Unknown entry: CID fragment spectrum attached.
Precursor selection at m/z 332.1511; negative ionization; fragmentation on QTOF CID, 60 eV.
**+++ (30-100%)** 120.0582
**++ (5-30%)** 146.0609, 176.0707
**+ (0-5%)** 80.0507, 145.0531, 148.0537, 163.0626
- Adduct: [M-H]-
- Monoisotopic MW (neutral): 333.1576
- Note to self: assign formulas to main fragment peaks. 176.0707 C10H10NO2-; 146.0609 C9H8NO-; 120.0582 C8H8O-
- MolecularFormula: C18H23NO5
- Which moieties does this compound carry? carboxylic acid; amide; methoxy; benzene ring; pyrrolidine
- SMILES: O(C)c1c(C)cc(C(=O)N2CC3COCCC3(C(=O)O)C2)cc1C
